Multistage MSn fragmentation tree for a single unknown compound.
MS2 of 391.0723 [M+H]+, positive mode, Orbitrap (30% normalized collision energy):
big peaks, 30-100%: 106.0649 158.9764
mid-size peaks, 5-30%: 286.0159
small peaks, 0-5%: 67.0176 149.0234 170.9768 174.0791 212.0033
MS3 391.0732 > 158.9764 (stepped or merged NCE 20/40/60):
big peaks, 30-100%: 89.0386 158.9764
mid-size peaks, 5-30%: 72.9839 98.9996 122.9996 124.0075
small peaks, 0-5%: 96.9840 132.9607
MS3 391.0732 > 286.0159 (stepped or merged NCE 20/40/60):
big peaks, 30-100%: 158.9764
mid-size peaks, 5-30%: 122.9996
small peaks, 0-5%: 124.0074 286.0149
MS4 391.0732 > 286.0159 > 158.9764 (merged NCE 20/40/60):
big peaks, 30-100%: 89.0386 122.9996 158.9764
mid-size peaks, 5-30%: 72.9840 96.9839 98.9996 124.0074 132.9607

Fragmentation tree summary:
C18H17Cl2N4O2+ -(C11H12N4O2)-> C7H5Cl2+
Formula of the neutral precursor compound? C18H16Cl2N4O2. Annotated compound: SCD inhibitor 1. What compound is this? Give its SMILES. n1(Cc2ccc(Cl)c(Cl)c2)nnc(C(=O)Nc2ccc(CO)cc2)c1C.
